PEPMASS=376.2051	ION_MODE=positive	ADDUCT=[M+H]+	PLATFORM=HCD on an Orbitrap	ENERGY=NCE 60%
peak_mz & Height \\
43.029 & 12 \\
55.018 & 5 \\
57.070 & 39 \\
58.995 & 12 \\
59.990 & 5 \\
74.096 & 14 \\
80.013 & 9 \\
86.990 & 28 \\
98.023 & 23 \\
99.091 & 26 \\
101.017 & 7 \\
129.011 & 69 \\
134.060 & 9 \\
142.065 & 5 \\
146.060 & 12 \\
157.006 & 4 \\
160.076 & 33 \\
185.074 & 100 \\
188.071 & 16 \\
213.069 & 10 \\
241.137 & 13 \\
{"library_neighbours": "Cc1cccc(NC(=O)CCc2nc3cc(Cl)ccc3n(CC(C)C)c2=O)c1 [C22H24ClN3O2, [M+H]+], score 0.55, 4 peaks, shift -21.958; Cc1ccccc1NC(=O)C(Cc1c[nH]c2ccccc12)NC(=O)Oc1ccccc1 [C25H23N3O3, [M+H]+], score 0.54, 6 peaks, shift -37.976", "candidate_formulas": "C20H29N3O2S (-0.6 ppm), C28H25N (-2.3 ppm), C21H30NO3P (+4.0 ppm), C17H27F6NO (-5.0 ppm); 31 CHNOPSFCl formulas within 5 ppm", "formula": "C20H29N3O2S", "fragments": "188.071 C11H10NO2+, 185.074 C8H13N2OS+, 160.076 C10H10NO+, 99.091 C5H11N2+, 98.023 C4H4NO2+, 86.990 C3H3OS+, 74.096 C4H12N+, 57.070 C4H9+", "groups": "amide; lactam; thioether; benzene ring", "smiles": "CCCCN=C1SC(CC(=O)Nc2cccc(C)c2)C(=O)N1CCCC"}
